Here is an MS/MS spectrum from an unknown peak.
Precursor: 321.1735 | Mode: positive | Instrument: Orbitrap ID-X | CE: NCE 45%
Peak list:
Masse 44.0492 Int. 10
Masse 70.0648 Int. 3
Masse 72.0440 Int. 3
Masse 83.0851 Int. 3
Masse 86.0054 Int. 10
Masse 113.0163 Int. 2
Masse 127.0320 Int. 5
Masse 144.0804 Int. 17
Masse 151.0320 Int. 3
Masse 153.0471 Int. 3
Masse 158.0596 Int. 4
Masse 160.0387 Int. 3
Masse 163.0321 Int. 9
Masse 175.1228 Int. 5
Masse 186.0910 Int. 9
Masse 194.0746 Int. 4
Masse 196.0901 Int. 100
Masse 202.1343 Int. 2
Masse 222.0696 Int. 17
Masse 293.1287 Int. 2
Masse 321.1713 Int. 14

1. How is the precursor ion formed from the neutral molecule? [M+H]+
2. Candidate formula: C16H24N4OS
3. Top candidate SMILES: O=C(NC1CCCCC1)N1CC2CN(c3nccs3)CC2C1
